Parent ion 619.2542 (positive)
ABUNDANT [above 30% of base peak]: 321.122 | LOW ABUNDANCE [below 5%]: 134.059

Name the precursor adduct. [2M+Na]+. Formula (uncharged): C17H18N2O3. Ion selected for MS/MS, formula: C34H36N4NaO6+. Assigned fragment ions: 321.122 C17H18N2NaO3+. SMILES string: Cc1c(CNC(=O)N(C)Cc2ccco2)oc2ccccc12. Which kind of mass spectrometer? Bruker timsTOF Pro 2. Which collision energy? 40 eV. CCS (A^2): 233.2.
